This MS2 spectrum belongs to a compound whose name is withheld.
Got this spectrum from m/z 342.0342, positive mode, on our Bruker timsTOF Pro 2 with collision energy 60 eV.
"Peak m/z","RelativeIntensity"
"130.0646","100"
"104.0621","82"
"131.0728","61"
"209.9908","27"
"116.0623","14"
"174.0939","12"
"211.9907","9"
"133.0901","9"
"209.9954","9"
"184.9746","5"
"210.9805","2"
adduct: [M+H]+
formula: C14H16BrNO4
smiles: COC(C)(C(=O)O)C(=O)N1CCc2c(Br)cccc2C1
name: 3-(5-bromo-1,2,3,4-tetrahydroisoquinolin-2-yl)-2-methoxy-2-methyl-3-oxopropanoic acid
